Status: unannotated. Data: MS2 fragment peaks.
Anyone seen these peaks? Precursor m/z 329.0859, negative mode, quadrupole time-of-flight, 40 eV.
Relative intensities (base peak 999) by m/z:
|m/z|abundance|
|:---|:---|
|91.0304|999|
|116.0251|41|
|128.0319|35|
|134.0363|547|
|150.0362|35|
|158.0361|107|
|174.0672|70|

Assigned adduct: [M-H]-. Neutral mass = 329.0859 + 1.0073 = 330.0932 Da.
Tolerance 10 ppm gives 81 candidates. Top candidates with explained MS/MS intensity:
C9H12F2N10S -1.0 ppm, 100%
C16H12F2N4O2 +1.0 ppm, 100%
C11H10N10O3 -1.7 ppm, 100%
C13H13F3N4O3 -2.4 ppm, 100%
Coverage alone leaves C16H12F2N4O2 and C11H10N10O3 tied. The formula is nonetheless C16H12F2N4O2 (+1.0 ppm, RDBE 12).
Consistent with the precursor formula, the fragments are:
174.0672 C9H8N3O-, loss of C7H3F2NO
158.0361 C8H4N3O-, loss of C8H7F2NO
150.0362 C8H5FNO-, loss of C8H6FN3O
134.0363 C6H4N3O-, loss of C10H7F2NO
128.0319 C6H4F2N-, loss of C10H7N3O2
116.0251 C6H2N3-, loss of C10H9F2NO2
91.0304 C5H3N2-, loss of C11H8F2N2O2
Substructure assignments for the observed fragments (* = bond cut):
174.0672 *CC(C*)NC(=O)c1cc(C#N)c[nH]1
134.0363 *NC(=O)c1cc(C#N)c[nH]1
128.0319 *N(*)c1c(F)cccc1F
91.0304 *c1cc(C#N)c[nH]1
These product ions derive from N#Cc1c[nH]c(C(=O)NC2CC(=O)N(c3c(F)cccc3F)C2)c1, molecular formula C16H12F2N4O2.
